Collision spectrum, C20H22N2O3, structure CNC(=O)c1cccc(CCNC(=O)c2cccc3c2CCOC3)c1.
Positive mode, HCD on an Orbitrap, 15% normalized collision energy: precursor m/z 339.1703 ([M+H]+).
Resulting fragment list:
161.060 1.000 [C10H9O2+], 339.170 0.708 [C20H23N2O3+], 308.128 0.243 [C19H18NO3+], 321.160 0.181 [C20H21N2O2+], 162.091 0.143 [C10H12NO+], 159.044 0.061 [C10H7O2+], 143.049 0.049 [C10H7O+]
